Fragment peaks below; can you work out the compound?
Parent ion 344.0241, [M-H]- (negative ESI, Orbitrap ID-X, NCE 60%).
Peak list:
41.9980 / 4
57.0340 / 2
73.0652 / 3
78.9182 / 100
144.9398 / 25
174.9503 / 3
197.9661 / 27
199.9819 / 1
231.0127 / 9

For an [M-H]- ion, the uncharged species has mass 344.0241 + 1.0073 = 345.0314 Da.
Allowing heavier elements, C12H16BrN3O4 fits at -3.0 ppm (RDBE 6).
Explaining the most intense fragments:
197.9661 C6H5BrN3-, loss of C6H10O4
144.9398 C3H2BrN2-, loss of C9H13NO4
78.9182 Br-, loss of C12H15N3O4; bromide
73.0652 C4H9O-, loss of C8H6BrN3O3
41.9980 CNO-, loss of C11H15BrN2O3; cyanate
Putative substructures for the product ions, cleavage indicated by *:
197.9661 *c1c(Br)nc2n1CCN(*)C2
73.0652 *OC(C)(C)C
Assigned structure CC(C)(C)OC(=O)N1CCn2c(nc(Br)c2C(=O)O)C1; molecular formula C12H16BrN3O4.
